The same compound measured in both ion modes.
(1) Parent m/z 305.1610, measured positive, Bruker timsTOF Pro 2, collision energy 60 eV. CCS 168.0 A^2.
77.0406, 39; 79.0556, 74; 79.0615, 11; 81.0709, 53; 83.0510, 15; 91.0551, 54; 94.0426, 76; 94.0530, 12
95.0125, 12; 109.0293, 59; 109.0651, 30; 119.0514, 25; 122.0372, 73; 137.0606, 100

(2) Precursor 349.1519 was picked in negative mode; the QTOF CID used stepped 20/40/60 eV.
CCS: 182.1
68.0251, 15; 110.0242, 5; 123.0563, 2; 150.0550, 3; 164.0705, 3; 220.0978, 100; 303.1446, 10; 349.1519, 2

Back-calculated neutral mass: 304.1537 from 305.1610 as [M+H]+, 304.1537 from 349.1519 as [M+HCOO]-.
FORMULA	C15H20N4O3
FRAGMENTS	from the [M+H]+ precursor, 137.0606 C8H9O2+, 122.0372 C5H4N3O+, 109.0293 C6H5O2+, 94.0426 C4H4N3+, 79.0556 C6H7+
SMILES	CC(C)c1occc1C(=O)N1CCC(O)(Cn2ccnn2)C1
